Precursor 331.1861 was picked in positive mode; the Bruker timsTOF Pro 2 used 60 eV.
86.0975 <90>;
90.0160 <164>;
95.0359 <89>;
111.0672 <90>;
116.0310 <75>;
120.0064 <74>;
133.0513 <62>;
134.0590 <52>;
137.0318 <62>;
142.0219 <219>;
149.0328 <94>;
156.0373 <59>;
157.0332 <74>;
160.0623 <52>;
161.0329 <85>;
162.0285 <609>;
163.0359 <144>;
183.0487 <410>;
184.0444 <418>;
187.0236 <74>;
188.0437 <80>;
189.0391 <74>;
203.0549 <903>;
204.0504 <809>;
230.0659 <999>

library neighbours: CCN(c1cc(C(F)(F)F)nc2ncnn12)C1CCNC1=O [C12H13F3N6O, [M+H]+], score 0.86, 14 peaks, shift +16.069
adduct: [M+H]+
formula: C14H21F3N6
fragments: 230.0659 C8H7F3N5+; 204.0504 C6H5F3N5+; 184.0444 C6H4F2N5+
smiles: CC(C)N(CCNc1cc(C(F)(F)F)nc2ncnn12)C(C)C
